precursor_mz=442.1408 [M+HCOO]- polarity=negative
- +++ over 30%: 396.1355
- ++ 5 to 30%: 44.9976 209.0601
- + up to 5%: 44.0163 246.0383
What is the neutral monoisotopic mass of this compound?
397.1426
Formula:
C24H19N3O3
Assign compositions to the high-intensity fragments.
396.1355 C24H18N3O3-; 209.0601 C14H9O2-
Functional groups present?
amide; ketone; benzene ring
Annotation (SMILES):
Cn1nc(CNC(=O)c2ccccc2C(=O)c2ccccc2)c2ccccc2c1=O
Instrument:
Orbitrap ID-X
Energy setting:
NCE 20%
